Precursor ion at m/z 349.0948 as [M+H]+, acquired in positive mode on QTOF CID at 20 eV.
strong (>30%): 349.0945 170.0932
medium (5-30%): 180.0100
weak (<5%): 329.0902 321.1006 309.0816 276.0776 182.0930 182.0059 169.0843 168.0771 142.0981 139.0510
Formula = C13H15F3N4O2S
Smiles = Cc1nc(C(F)(F)F)c(CN2CCN3C(=O)C(=O)NCC3C2)s1
Name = 8-{[2-methyl-4-(trifluoromethyl)-1,3-thiazol-5-yl]methyl}-octahydro-1H-[1,4]diazino[1,2-a]pyrazine-3,4-dione
